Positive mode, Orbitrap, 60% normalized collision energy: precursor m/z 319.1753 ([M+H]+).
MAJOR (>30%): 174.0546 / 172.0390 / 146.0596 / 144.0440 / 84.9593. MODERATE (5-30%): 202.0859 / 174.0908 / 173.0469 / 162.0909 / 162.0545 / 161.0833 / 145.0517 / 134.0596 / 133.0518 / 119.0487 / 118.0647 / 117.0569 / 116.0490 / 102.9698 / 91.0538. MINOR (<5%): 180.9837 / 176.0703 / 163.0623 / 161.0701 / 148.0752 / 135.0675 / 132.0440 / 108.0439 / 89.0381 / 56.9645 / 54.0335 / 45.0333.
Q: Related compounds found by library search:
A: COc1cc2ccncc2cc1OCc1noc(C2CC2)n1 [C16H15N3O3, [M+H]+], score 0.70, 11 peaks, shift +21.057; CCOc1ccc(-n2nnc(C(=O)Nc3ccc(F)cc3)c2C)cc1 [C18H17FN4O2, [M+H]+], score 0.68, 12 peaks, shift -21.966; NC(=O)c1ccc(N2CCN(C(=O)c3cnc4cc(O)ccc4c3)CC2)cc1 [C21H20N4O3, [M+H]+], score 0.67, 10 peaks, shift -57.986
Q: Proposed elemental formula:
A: C16H22N4O3
Q: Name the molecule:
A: 1-(4-ethoxyphenyl)-5-(methoxymethyl)-N-propyl-1H-1,2,3-triazole-4-carboxamide
Q: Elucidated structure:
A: CCCNC(=O)c1nnn(-c2ccc(OCC)cc2)c1COC
